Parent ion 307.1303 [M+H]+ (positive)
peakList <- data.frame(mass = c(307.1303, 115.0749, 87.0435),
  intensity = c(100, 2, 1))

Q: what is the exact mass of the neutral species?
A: 306.1229
Q: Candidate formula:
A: C16H14N6O
Q: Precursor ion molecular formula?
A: C16H15N6O+
Q: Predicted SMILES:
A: CCc1nn(-c2cc(Oc3ccccc3)ncn2)c(N)c1C#N
Q: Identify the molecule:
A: 5-amino-3-ethyl-1-(6-phenoxy-4-pyrimidinyl)-1H-pyrazole-4-carbonitrile
Q: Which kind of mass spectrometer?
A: Orbitrap ID-X
Q: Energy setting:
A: NCE 20
